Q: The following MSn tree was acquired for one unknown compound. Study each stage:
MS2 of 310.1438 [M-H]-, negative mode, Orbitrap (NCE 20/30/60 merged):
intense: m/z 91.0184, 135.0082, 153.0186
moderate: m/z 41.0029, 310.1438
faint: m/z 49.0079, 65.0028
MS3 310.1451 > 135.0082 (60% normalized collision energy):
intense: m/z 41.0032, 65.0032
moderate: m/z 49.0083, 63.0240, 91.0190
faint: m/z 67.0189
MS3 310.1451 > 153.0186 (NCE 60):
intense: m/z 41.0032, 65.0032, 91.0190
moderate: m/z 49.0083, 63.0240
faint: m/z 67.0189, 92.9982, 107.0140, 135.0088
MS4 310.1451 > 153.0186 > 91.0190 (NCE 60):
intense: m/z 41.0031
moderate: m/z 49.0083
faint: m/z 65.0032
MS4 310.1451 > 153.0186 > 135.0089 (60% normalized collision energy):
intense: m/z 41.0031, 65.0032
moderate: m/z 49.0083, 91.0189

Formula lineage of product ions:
C19H20NO3- -(C12H17N)-> C7H3O3-
Top-ranked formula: C19H21NO3. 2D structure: O=C(c1ccc(O)cc1O)N1CCCCC1Cc1ccccc1.
